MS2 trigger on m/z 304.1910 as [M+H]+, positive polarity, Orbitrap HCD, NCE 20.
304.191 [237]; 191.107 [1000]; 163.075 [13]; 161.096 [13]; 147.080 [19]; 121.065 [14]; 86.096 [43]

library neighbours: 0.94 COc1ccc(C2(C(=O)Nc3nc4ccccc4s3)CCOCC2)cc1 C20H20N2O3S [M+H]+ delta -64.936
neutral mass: 303.1834
formula: C18H25NO3
groups: amide; methoxy; benzene ring; piperidine
smiles: COc1ccc(C2(C(=O)N3CCCCC3)CCOCC2)cc1
